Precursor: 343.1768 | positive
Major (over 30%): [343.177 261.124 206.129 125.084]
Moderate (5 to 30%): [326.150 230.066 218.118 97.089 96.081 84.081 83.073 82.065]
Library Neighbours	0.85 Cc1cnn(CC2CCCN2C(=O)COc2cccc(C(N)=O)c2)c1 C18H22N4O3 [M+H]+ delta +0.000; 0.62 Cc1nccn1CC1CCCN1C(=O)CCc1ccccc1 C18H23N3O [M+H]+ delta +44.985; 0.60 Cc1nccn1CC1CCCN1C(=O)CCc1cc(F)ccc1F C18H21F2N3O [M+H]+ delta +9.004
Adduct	[M+H]+
Neutral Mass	342.1692
Formula	C18H22N4O3
Fragments	326.150 C18H20N3O3+, 261.124 C14H17N2O3+, 218.118 C13H16NO2+, 206.129 C11H16N3O+, 97.089 C6H11N+, 84.081 C5H10N+, 83.073 C5H9N+, 82.065 C5H8N+
Smiles	Cc1cnn(CC2CCCN2C(=O)COc2ccc(C(N)=O)cc2)c1
Instrument	Bruker timsTOF Pro 2
Collision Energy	stepped 20/40/60 eV
Ccs	173.3
